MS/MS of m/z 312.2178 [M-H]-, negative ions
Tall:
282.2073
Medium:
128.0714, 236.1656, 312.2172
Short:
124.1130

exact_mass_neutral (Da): 313.2253. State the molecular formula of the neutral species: C17H31NO4. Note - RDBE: 3. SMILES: CCOC1CC(NC(=O)C2(CO)CCOCC2)C1(CC)CC. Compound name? N-(3-ethoxy-2,2-diethylcyclobutyl)-4-(hydroxymethyl)oxane-4-carboxamide. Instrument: Bruker timsTOF Pro 2. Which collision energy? 20 eV. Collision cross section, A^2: 179.7.
